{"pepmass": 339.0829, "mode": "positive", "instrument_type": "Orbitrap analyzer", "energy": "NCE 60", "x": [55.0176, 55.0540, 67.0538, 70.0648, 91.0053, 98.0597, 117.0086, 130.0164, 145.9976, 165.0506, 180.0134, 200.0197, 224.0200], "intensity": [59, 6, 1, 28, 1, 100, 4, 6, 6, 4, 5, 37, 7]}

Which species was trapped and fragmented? [M+H]+. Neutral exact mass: 338.0757. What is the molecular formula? C12H14ClF3N4O2. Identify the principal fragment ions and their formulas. 224.0200 C7H6ClF3N3+; 200.0197 C5H6ClF3N3+; 180.0134 C5H5ClF2N3+; 130.0164 C4H5ClN3+; 98.0597 C5H8NO+; 70.0648 C4H8N+; 55.0540 C4H7+; 55.0176 C3H3O+. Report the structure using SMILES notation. O=C(CC1CCCC(=O)N1)Nc1nn(CC(F)(F)F)cc1Cl.
